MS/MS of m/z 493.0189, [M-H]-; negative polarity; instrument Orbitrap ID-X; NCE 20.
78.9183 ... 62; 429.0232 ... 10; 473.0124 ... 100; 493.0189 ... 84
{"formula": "C24H16BrFN2O4", "precursor_ion": "C24H15BrFN2O4-", "fragments": "473.0124 C24H14BrN2O4-; 429.0232 C23H14BrN2O2-; 78.9183 Br-", "smiles": "O=C(O)Cc1ccc2oc(-c3ccc(NC(=O)C=Cc4ccc(Br)cc4)c(F)c3)nc2c1"}
